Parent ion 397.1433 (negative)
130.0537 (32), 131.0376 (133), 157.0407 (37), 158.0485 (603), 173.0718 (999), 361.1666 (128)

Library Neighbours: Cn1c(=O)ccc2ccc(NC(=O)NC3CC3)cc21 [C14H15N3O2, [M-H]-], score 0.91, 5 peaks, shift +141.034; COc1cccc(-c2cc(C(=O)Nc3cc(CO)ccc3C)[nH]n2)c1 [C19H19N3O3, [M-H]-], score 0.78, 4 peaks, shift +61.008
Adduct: [M+Cl]-
Formula: C21H22N4O2
Fragments: 361.1666 C21H21N4O2-, 173.0718 C10H9N2O-, 157.0407 C9H5N2O-, 130.0537 C8H6N2-
Smiles: Cn1c(=O)ccc2ccc(NC(=O)NCCN3CCc4ccccc43)cc21
Instrument: Orbitrap ID-X, MSn scans merged into one pseudo-MS2
Collision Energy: NCE 20/30/40/60 merged
